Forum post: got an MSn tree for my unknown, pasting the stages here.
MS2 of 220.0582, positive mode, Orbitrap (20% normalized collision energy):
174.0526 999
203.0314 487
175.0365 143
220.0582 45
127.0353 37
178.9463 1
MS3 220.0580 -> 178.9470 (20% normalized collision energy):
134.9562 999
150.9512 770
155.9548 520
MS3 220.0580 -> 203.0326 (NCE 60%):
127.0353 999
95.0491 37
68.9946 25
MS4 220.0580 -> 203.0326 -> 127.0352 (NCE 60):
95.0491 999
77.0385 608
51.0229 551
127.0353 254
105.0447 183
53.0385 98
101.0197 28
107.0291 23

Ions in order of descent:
C9H9F3NO2+ -(H3N)-> C9H6F3O2+ -(C2HFO2)-> C7H5F2+
Adduct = [M+H]+
Formula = C9H8F3NO2
Smiles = NC(C(=O)O)c1ccc(C(F)(F)F)cc1
